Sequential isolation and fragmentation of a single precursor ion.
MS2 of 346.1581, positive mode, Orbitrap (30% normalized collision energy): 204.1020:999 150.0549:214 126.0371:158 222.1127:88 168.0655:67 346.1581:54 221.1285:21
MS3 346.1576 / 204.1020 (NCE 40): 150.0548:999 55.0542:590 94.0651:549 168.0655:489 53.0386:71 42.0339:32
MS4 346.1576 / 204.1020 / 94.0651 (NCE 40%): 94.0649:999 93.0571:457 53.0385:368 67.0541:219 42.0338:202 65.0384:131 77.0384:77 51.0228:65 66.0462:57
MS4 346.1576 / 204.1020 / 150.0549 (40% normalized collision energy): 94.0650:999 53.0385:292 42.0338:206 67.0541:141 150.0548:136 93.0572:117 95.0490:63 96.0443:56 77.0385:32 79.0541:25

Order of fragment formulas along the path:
C18H24N3O2S+, minus C6H10N2S gives C12H14NO2+, minus C6H6O2 gives C6H8N+
C18H24N3O2S+, minus C6H10N2S gives C12H14NO2+, minus C4H6 gives C8H8NO2+
{"adduct": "[M+H]+", "formula": "C18H23N3O2S", "smiles": "c1(C)cc(C)n(CC2CC2)c(=O)c1C(=O)NCCc1csc(C)n1"}
